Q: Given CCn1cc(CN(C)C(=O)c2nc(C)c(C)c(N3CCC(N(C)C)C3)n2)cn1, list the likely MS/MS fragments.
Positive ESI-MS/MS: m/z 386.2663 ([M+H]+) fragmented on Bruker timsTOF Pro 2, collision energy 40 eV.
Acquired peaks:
# INTENSE, above 30% of base peak
109.077 [C6H9N2+]
# MODERATE, 5-30%
81.045 [C4H5N2+]; 231.125 [C12H15N4O+]; 233.141 [C12H17N4O+]
# FAINT, below 5%
174.104 [C10H12N3+]; 276.182 [C14H22N5O+]
